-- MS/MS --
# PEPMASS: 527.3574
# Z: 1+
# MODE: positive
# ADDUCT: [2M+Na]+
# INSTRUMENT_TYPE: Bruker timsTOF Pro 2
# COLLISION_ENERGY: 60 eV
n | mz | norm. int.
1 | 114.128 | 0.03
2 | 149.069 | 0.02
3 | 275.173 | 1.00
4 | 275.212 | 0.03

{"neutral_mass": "252.1838", "formula": "C14H24N2O2", "fragments": "275.173 C14H24N2NaO2+, 114.128 C7H16N+", "smiles": "CC1(C)C(NC(=O)C2CC(C)CC(=O)N2)C1(C)C"}
